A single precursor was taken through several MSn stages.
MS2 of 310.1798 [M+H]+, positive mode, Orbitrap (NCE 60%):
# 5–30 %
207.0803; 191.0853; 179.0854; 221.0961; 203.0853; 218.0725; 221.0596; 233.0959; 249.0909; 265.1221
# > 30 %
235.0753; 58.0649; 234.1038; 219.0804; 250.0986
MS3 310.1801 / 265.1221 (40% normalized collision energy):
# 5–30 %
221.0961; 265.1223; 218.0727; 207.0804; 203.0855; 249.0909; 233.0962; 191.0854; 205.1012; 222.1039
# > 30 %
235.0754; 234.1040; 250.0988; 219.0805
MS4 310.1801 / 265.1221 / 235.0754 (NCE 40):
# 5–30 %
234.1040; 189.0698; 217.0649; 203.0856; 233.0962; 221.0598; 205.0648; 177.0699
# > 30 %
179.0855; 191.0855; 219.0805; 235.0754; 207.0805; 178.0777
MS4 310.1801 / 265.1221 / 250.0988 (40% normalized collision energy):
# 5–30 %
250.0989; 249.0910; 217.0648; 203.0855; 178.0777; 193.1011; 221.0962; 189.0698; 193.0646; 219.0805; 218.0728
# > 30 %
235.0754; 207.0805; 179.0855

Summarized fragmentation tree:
C20H24NO2+, minus C2H7N gives C18H17O2+, minus C2H6 gives C16H11O2+
C20H24NO2+, minus C2H7N gives C18H17O2+, minus CH3 gives C17H14O2+
{"formula": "C20H23NO2", "class": "6,6a-secoaporphines", "name": "Atherosperminine", "smiles": "COc1cc(CCN(C)C)c2ccc3ccccc3c2c1OC", "reported_from": "Annona muricata, Fissistigma glaucescens and 1 more"}
